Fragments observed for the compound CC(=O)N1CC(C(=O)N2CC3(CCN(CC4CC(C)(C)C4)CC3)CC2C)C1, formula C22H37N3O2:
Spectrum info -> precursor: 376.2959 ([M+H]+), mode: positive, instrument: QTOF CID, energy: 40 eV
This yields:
97.1012(4)
124.1120(4)
136.1119(8)
138.1281(16)
155.1548(5)
167.1549(66)
181.1340(24)
209.1655(65)
234.2222(5)
239.1754(29)
263.2485(26)
277.2280(7)
280.2025(48)
305.2590(63)
335.2709(5)
376.2959(100)
